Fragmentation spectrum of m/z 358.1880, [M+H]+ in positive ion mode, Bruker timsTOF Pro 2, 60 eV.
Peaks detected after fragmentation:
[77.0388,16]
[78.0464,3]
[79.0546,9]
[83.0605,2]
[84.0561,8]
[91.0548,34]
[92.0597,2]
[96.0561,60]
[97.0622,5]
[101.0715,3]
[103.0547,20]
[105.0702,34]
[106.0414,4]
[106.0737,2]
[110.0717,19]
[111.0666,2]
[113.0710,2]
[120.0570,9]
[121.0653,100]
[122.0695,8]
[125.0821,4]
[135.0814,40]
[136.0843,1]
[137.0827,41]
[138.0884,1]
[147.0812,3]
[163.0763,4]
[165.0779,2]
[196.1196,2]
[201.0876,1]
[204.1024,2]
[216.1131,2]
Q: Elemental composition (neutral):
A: C18H23N5O3
Q: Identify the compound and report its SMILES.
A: C1(C(=O)NC)Cn2c(C)nnc2CN1C(=O)CCc1cccc(OC)c1
